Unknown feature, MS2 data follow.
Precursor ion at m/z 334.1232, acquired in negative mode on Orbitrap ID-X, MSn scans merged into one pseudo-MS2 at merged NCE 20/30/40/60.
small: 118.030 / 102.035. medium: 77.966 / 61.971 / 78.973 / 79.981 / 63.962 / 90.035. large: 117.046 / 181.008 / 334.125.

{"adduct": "[M-H]-", "formula": "C16H21N3O3S", "smiles": "c1cc(C#N)cc(S(=O)(=O)NC(=O)NC2CCCCC2CC)c1"}
